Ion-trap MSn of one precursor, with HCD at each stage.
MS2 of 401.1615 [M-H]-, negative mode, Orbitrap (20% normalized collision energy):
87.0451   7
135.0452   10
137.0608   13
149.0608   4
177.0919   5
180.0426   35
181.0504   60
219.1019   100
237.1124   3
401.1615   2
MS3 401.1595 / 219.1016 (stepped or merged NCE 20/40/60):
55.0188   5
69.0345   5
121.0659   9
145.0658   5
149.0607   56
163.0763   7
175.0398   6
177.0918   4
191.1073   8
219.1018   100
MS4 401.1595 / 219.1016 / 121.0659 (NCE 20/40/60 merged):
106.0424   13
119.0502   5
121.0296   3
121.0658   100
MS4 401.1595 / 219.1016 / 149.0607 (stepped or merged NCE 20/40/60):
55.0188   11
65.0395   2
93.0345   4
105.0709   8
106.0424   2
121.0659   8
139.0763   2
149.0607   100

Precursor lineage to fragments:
C22H25O7-, minus C9H10O4 gives C13H15O3-, minus C5H6O2 gives C8H9O-
C22H25O7-, minus C9H10O4 gives C13H15O3-, minus C4H6O gives C9H9O2-
Formula: C22H26O7
What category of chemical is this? Azaphilones
Putative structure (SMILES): CCCC1=CC2=C(CO1)C(=O)C(C)(OC(=O)c1c(C)cc(OC)cc1O)C(O)C2
